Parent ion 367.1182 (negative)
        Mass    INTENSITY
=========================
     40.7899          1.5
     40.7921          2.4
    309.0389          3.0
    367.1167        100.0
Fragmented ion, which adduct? [M-H]-
Formula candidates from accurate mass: C21H20O6 (-1.4 ppm), C15H29O4PS2 (+2.7 ppm), C14H20N6O4S (-3.3 ppm); 55 CHNOPSFCl formulas within 5 ppm
Which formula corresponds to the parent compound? C21H20O6
What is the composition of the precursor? C21H19O6-
Based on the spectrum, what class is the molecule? Hydroxyisoflavonoids
Best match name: Glycycoumarin
SMILES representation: COc1c(CC=C(C)C)c(O)cc2oc(=O)c(-c3ccc(O)cc3O)cc12
It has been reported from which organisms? Glycyrrhiza uralensis, Glycyrrhiza glabra and 2 more
Which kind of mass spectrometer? Orbitrap ID-X
Which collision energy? 20% (normalized)
